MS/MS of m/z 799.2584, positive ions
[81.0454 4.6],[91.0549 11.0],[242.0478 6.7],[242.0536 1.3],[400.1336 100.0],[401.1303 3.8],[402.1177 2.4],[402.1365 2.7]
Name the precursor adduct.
[2M+H]+
Formula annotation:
C20H21N3O4S
Candidate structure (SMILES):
COC(=O)c1cccc(S(=O)(=O)N(C)Cc2cnn(Cc3ccccc3)c2)c1
MS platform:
Bruker timsTOF Pro 2
Collision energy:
40 eV
CCS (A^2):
276.0
